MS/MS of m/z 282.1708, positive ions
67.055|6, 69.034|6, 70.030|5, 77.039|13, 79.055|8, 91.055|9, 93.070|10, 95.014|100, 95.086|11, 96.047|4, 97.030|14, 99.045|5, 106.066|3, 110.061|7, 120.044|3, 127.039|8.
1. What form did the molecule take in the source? [M+H]+
2. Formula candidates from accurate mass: C15H23NO4 (+2.9 ppm), C16H24FNS (+7.7 ppm), C15H24ClN3 (-8.4 ppm); 14 CHNOPSFCl formulas within 10 ppm
3. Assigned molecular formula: C15H23NO4
4. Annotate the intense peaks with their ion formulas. 97.030 C5H5O2+; 95.014 C5H3O2+; 77.039 C6H5+
5. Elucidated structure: COC(=O)C1(C(=O)N2CCOCC(C3CCC3)C2)CC1
6. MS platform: Bruker timsTOF Pro 2
7. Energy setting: 60 eV
8. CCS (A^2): 164.8
